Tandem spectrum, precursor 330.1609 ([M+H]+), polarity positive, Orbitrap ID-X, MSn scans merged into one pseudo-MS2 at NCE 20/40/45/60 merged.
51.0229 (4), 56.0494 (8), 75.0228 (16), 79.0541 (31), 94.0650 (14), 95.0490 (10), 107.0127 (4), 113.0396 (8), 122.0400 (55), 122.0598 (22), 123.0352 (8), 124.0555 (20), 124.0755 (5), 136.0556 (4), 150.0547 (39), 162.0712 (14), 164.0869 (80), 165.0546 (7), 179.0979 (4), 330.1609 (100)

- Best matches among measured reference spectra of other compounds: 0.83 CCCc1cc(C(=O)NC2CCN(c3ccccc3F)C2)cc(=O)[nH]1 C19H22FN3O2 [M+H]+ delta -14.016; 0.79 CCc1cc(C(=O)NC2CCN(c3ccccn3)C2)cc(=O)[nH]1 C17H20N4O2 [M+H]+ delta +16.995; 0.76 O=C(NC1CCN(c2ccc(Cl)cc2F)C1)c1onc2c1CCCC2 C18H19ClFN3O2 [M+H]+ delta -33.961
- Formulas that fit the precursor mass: C11H28N3O4PS (-0.6 ppm), C18H20FN3O2 (-1.0 ppm), C20H24ClNO (-3.1 ppm); 21 CHNOPSFCl formulas within 5 ppm
- what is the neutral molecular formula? C18H20FN3O2
- Annotate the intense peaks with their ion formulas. 164.0869 C10H11FN+; 162.0712 C10H9FN+; 150.0547 C8H8NO2+; 124.0555 C7H7FN+; 122.0598 C7H8NO+; 122.0400 C7H5FN+; 79.0541 C6H7+; 75.0228 C6H3+
- Present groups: amide, aniline nitrogen, benzene ring, pyridine, pyrrolidine, aryl fluoride
- Assigned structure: c1(N2CCC(NC(=O)c3cc(CC)[nH]c(=O)c3)C2)ccccc1F
- Name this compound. 6-ethyl-N-[1-(2-fluorophenyl)pyrrolidin-3-yl]-2-oxo-1,2-dihydropyridine-4-carboxamide
